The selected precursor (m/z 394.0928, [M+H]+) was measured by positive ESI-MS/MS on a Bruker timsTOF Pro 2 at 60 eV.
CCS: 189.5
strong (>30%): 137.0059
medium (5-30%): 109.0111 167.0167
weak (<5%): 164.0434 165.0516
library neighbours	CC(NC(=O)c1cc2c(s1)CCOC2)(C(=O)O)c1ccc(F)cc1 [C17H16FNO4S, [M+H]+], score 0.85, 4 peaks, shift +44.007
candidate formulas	C19H17F2NO4S (+2.3 ppm), C12H21ClFNO10 (+4.4 ppm), C14H21ClF4NO3P (-7.2 ppm), C15H13F2N7O2S (+9.1 ppm); 167 CHNOPSFCl formulas within 10 ppm
formula	C19H17F2NO4S
groups	carboxylic acid, amide, benzene ring, pyrrolidine, thiophene, aryl fluoride
smiles	O=C(O)C1CN(C(=O)c2cc3c(s2)CCOC3)CC1c1ccc(F)cc1F
